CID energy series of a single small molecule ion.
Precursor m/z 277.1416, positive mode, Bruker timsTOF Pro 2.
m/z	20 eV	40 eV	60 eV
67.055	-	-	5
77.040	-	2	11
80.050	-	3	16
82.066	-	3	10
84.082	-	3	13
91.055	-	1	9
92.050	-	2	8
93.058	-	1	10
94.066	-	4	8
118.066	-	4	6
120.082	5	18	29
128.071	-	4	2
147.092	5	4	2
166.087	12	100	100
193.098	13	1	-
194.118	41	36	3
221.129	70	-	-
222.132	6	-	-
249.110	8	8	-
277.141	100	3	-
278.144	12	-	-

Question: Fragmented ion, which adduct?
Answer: [M+H]+
Question: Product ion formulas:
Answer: 120.082 C8H10N+; 84.082 C5H10N+; 80.050 C5H6N+; 77.040 C6H5+
Question: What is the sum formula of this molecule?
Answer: C12H16N6O2
Question: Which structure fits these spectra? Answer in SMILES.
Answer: CCOC(=O)C1CCCN(c2ccc3nnnn3n2)C1
Question: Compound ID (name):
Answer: ethyl 1-{[1,2,3,4]tetrazolo[1,5-b]pyridazin-6-yl}piperidine-3-carboxylate
